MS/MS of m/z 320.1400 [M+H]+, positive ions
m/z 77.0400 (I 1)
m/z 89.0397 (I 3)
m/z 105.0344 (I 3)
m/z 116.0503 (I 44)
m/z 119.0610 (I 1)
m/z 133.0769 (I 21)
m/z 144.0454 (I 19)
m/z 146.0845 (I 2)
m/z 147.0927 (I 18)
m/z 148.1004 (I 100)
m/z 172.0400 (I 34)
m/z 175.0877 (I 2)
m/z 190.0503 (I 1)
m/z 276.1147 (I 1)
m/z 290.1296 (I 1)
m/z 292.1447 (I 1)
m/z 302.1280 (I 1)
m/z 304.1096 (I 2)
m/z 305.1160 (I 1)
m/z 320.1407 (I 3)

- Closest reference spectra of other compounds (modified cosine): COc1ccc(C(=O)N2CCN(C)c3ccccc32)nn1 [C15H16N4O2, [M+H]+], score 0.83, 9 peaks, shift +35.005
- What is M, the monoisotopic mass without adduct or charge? 319.1321
- Candidate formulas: C19H17N3O2 (+2.0 ppm), C9H23F2N5OS2 (+4.7 ppm), C12H22N3O5P (+9.5 ppm), C11H24ClF2N3OS (+9.6 ppm); 42 CHNOPSFCl formulas within 10 ppm
- Neutral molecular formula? C19H17N3O2
- Can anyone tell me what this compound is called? 1-methyl-4-(2-phenyl-1,3-oxazole-4-carbonyl)-1,2,3,4-tetrahydroquinoxaline
- Structure, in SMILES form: CN1CCN(C(=O)c2coc(-c3ccccc3)n2)c2ccccc21
- Instrument: Bruker timsTOF Pro 2
- Energy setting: 40 eV
- Collision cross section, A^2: 175.9
